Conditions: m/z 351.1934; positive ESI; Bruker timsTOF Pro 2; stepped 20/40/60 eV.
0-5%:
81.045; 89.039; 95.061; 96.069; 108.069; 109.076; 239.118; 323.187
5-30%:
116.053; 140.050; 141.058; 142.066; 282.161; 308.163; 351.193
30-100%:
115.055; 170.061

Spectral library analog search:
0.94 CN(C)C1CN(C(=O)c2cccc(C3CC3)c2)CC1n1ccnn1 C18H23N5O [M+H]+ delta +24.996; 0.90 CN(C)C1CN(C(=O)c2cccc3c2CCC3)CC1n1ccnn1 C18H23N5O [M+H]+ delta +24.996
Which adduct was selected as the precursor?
[M+H]+
Formula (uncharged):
C19H22N6O
Product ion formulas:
308.163 C18H20N4O+, 282.161 C17H20N3O+, 170.061 C11H8NO+, 142.066 C10H8N+, 141.058 C10H7N+, 140.050 C10H6N+, 115.055 C9H7+, 96.069 C5H8N2+
Which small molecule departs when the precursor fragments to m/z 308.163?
CH3N2
Compound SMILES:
CN(C)C1CN(C(=O)c2ccc(C3(C#N)CC3)cc2)CC1n1ccnn1
